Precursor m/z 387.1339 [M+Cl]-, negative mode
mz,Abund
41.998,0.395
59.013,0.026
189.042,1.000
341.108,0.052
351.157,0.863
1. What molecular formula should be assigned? C18H20N6O2
2. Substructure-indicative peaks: 41.998 = cyanate
3. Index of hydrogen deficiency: 12
4. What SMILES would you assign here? O=C(NCc1nc(-c2ccco2)n[nH]1)N1CCC(c2ccccn2)CC1
5. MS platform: Orbitrap ID-X, MSn scans merged into one pseudo-MS2
6. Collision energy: NCE 15/20/40/60 merged
